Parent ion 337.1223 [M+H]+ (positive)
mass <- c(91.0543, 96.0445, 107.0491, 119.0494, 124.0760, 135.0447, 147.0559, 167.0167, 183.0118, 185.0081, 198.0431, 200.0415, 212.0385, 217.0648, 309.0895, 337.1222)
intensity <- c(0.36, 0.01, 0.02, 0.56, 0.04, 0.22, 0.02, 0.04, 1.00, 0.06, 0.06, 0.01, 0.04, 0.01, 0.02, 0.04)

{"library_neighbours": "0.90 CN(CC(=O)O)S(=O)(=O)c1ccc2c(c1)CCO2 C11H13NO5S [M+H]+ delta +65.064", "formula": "C16H20N2O4S", "name": "N-[1-(2,3-dihydro-1-benzofuran-7-sulfonyl)azetidin-3-yl]cyclobutanecarboxamide", "smiles": "O=C(NC1CN(S(=O)(=O)c2cccc3c2OCC3)C1)C1CCC1", "instrument": "Bruker timsTOF Pro 2", "collision_energy": "40 eV", "ccs": "175.2"}
